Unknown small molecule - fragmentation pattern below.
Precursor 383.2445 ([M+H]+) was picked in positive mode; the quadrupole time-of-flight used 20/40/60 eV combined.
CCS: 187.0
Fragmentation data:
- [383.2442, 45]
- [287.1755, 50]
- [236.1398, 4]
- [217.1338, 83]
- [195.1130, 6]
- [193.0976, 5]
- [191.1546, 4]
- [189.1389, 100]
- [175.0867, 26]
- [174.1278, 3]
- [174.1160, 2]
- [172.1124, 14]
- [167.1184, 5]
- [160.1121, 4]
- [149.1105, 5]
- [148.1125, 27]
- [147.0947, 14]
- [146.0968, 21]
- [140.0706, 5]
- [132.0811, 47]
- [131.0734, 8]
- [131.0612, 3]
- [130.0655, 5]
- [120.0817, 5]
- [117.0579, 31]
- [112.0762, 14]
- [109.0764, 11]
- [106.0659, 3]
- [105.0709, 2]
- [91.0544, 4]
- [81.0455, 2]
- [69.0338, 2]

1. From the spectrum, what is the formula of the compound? C22H30N4O2
2. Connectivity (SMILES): CCn1cc(C2OCCC2C(=O)N2CCN(C(C)C)c3ccccc3C2)cn1
